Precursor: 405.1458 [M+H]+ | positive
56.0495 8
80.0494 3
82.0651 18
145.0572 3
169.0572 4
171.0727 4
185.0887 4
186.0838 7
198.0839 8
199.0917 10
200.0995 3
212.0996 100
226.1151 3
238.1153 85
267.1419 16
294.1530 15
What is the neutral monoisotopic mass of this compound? 404.1384. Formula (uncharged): C16H17F5N6O. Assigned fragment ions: 267.1419 C13H17F2N4+, 238.1153 C12H14F2N3+, 212.0996 C10H12F2N3+, 198.0839 C9H10F2N3+, 82.0651 C5H8N+. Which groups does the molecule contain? tertiary amine; piperazine; pyrimidine; trifluoromethyl. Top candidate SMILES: FC(F)c1cc(N2CCN(Cc3nnc(C(F)(F)F)o3)CC2)nc(C2CC2)n1. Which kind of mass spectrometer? Orbitrap ID-X. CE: NCE 60.
